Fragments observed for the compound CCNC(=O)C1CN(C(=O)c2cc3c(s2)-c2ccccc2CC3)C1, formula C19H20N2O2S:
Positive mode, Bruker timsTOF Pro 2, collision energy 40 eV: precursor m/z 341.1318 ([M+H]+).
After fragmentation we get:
141.070 <11> 152.062 <5> 184.035 <2> 185.043 <13> 213.037 <100>
